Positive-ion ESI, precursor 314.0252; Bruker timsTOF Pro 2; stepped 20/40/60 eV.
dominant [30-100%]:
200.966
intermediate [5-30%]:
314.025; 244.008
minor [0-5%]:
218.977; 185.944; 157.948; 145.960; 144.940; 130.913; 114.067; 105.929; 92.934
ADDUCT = [M+H]+
PRECURSOR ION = C10H13BrN5O2+
FORMULA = C10H12BrN5O2
GROUPS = amide; pyrazole; aryl bromide
SMILES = CCc1n[nH]c(C(=O)N(C)Cc2ncon2)c1Br
